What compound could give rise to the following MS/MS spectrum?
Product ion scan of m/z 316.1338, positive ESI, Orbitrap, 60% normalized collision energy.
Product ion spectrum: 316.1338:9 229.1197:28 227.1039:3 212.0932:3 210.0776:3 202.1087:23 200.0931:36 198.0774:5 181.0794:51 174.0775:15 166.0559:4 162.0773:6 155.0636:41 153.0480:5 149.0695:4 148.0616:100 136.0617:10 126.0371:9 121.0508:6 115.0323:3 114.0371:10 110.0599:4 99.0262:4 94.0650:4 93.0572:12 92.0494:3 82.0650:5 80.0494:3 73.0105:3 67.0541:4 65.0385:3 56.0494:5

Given [M+H]+, one obtains M = 316.1338 - 1.0073 = 315.1265 Da.
Candidate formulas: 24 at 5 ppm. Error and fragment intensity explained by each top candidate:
C14H17N7S -0.3 ppm, 99%
C13H19ClFN5O +1.0 ppm, 64%
C11H18FN7OS -3.9 ppm, 81%
The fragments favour C14H17N7S (-0.3 ppm; RDBE 10).
Explaining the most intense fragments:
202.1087 C10H12N5+, loss of C4H6N2S
200.0931 C10H10N5+, loss of C4H8N2S
181.0794 C9H13N2S+, loss of C5H5N5
174.0775 C8H8N5+, loss of C6H10N2S
155.0636 C7H11N2S+, loss of C7H7N5
148.0616 C6H6N5+, loss of C8H12N2S
136.0617 C5H6N5+, loss of C9H12N2S; protonated adenine
So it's CCc1nnc(C2CCN(c3ncnc4nc[nH]c34)CC2)s1, which fits C14H17N7S.
